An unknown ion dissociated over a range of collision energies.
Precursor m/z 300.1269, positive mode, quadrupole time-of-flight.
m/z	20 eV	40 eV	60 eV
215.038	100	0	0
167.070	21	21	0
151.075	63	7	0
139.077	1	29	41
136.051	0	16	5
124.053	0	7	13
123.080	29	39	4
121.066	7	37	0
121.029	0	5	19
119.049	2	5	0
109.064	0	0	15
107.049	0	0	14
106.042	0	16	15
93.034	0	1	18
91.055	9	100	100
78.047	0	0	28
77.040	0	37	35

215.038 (C9H11O4S+) is most intense at low collision energy but is overtaken by 91.055 (C7H7+) at high collision energy.
Which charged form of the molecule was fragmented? [M+H]+
What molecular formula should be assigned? C14H21NO4S
Give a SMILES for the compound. c1(C)cc(OC)c(S(=O)(=O)NC2CCCC2)cc1OC
What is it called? N-cyclopentyl-2,5-dimethoxy-4-methylbenzene-1-sulfonamide
